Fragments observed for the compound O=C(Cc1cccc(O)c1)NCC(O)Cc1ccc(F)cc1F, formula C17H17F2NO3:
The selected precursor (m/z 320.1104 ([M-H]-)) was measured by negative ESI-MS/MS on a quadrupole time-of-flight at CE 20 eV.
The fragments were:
intense (> 30 %): m/z 192.067 [C10H10NO3-]
moderate (5–30 %): m/z 84.009 [C3H2NO2-] 107.051 127.037 [C7H5F2-] 166.067 [C9H9FNO-] 300.106 [C17H15FNO3-] 302.100 [C17H14F2NO2-] 320.111 [C17H16F2NO3-]
